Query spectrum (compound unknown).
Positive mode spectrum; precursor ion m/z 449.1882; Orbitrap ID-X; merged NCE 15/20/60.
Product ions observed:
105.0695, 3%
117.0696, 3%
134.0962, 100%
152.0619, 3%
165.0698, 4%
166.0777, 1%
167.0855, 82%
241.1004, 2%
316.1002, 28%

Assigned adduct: [M+H]+. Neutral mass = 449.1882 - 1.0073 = 448.1809 Da.
Elemental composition C26H28N2O3S (-2.5 ppm, RDBE 14), picked from 106 formulas within 5 ppm.
Fragment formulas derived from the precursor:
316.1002 C17H18NO3S+, loss of C9H11N
167.0855 C13H11+, loss of C13H18N2O3S
165.0698 C13H9+, loss of C13H20N2O3S
134.0962 C9H12N+, loss of C17H17NO3S
105.0695 C8H9+, loss of C18H20N2O3S
Proposed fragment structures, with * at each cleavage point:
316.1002 *S(=O)(=O)CCNC(=O)CC(c1ccccc1)c1ccccc1
167.0855 *C(c1ccccc1)c1ccccc1
165.0698 *C(c1ccccc1)c1ccccc1
134.0962 *N1CCc2ccccc2C1
Annotation: O=C(CC(c1ccccc1)c1ccccc1)NCCS(=O)(=O)N1CCc2ccccc2C1, C26H28N2O3S
